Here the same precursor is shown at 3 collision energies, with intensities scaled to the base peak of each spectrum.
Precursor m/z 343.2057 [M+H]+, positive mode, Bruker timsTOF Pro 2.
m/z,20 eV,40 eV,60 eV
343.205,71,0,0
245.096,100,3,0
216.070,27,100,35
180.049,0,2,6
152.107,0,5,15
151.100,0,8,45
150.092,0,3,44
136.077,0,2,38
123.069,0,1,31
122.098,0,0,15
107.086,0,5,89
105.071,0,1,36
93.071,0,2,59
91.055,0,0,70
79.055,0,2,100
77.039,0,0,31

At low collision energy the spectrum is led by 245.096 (C10H17N2O3S+); at high energy, 79.055 (C6H7+) takes over.
Q: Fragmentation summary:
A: 245.096 C10H17N2O3S+, 216.070 C9H14NO3S+, 151.100 C9H13NO+, 150.092 C9H12NO+, 136.077 C8H10NO+, 123.069 C7H9NO+, 122.098 C8H12N+, 107.086 C8H11+
Q: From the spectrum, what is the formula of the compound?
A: C17H30N2O3S
Q: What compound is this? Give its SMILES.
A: CC1(C)C(CNC(=O)N2CCCC3(CCS(=O)(=O)C3)C2)C1(C)C
